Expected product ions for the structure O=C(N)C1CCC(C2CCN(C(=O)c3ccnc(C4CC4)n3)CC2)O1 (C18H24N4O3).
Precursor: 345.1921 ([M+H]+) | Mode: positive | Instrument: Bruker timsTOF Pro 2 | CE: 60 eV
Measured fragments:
m/z  relative abundance  annotation
119.061  1.00  C7H7N2+
92.050  0.18  C6H6N+
91.054  0.14  C7H7+
77.040  0.06  C6H5+
121.077  0.06  C7H9N2+
93.070  0.04  C7H9+
79.055  0.03  C6H7+
118.053  0.02  C7H6N2+
CCS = 178.4
